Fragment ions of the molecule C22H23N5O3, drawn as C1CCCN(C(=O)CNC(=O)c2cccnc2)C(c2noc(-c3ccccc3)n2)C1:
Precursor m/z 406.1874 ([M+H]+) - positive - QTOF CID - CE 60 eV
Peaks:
77.038 46
78.034 219
81.070 36
98.097 999
105.034 70
106.029 627
117.045 24
135.056 84
